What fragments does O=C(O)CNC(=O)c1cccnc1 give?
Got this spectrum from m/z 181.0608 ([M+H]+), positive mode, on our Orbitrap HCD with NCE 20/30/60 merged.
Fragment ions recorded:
+ [up to 5%]	53.0383,105.0443,111.0311,117.0443,163.0509
++ [5 to 30%]	79.0412,80.0491,96.0440,107.0600,108.0440
+++ [over 30%]	135.0551,181.0615
